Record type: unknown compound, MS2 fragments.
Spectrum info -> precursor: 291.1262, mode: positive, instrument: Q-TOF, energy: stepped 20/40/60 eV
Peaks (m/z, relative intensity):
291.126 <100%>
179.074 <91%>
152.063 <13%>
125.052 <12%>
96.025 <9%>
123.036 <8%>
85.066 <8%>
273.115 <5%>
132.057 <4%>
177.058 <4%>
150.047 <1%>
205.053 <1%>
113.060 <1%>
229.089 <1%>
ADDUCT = [M+H]+
FORMULA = C14H15FN4O2
SMILES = O=C(Nc1cnn(-c2ncccc2F)c1)C1CCOCC1
